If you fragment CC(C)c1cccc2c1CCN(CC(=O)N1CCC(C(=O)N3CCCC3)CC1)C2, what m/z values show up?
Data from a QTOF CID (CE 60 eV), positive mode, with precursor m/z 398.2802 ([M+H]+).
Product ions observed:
105.070, 7 C8H9+
117.070, 13 C9H9+
131.081, 15
144.081, 10 C10H10N+
144.094, 7 C11H12+
146.097, 15 C10H12N+
159.117, 9 C12H15+
188.144, 100 C13H18N+
CCS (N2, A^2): 200.1
